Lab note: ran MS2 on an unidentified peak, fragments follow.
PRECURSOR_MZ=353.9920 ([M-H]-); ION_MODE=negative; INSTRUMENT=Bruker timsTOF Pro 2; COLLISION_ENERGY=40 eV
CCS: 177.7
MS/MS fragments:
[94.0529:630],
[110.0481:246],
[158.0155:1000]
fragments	158.0155 C5H6N2O2S-; 94.0529 C5H6N2-
formula	C13H14BrN3O2S
rdbe	8
smiles	Cc1n[nH]c(C)c1S(=O)(=O)N1CCc2c(Br)cccc21
name	4-bromo-1-[(3,5-dimethyl-1H-pyrazol-4-yl)sulfonyl]-2,3-dihydro-1H-indole
